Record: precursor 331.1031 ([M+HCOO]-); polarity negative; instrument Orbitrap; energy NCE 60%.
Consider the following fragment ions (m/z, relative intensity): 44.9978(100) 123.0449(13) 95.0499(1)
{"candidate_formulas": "C13H18O7 (-1.2 ppm), C14H19FO3S (+3.5 ppm), C11H24Cl2N2S (+4.1 ppm); 17 CHNOPSFCl formulas within 5 ppm", "formula": "C13H18O7", "fragments": "123.0449 C7H7O2-; 44.9978 CHO2-", "groups": "alcohol, glycoside, benzene ring", "smiles": "OCc1ccc(OC2OC(CO)C(O)C(O)C2O)cc1", "name": "Gastrodin"}
